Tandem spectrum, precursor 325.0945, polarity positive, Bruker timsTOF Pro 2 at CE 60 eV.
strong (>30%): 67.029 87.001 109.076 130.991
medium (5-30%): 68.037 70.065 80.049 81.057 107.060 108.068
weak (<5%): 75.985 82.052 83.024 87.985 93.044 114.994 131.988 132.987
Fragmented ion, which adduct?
[M+H]+
Calculated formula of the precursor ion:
C11H16F3N4O2S+
What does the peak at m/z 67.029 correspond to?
C3H3N2+
What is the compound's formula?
C11H15F3N4O2S
In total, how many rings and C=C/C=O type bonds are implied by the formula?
5
Groups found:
nitrile; sulfonamide; imidazole; trifluoromethyl
In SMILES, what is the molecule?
CC(C)n1cnc(S(=O)(=O)N(CCC#N)CC(F)(F)F)c1
